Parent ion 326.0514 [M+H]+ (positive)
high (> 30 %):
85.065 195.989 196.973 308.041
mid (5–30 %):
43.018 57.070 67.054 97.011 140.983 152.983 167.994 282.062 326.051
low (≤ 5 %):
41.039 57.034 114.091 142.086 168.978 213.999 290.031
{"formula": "C14H15NO4S2", "diagnostic_ions": "57.070 = butyl cation", "groups": "carboxylic acid; amide; thiophene", "smiles": "C(NC(=O)C1CCCCO1)c1c(C(=O)O)sc2ccsc12", "instrument": "Orbitrap ID-X", "collision_energy": "stepped or merged NCE 15/20/60"}
